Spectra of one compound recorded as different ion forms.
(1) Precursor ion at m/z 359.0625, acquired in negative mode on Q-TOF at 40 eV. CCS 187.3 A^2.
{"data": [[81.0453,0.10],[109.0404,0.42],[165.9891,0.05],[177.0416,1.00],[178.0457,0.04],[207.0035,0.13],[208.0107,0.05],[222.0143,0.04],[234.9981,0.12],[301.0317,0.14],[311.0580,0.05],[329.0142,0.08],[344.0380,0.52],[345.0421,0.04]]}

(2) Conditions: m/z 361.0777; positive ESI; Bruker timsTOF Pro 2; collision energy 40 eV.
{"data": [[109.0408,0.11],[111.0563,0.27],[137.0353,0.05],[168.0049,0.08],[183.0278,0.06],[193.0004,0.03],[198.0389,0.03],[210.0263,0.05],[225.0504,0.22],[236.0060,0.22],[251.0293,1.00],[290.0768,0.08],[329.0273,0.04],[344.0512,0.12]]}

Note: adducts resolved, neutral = 360.0698 from 359.0625 as [M-H]-; 360.0704 from 361.0777 as [M+H]+.
Neutral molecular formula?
C16H13FN4O3S
Major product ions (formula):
from the [M-H]- precursor, 344.0380 C15H9FN4O3S-; 234.9981 C10H4FN2O2S-; 207.0035 C9H4FN2OS-; 109.0404 C5H5N2O-; 81.0453 C4H5N2-
Write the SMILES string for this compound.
COc1ccc(-c2csc(NC(=O)c3cc(C)nc(O)n3)n2)cc1F
